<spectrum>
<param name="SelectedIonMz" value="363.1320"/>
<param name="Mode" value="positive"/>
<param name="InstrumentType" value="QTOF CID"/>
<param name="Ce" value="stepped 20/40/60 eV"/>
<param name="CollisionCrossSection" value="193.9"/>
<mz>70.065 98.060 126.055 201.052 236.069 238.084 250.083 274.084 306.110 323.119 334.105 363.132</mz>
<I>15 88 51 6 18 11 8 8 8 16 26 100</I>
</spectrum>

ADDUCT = [M+H]+
NEUTRAL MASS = 362.1242
FORMULA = C19H17F3N2O2
SMILES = O=C1CCC(C(=O)Nc2ccc(-c3ccccc3)c(C(F)(F)F)c2)CN1
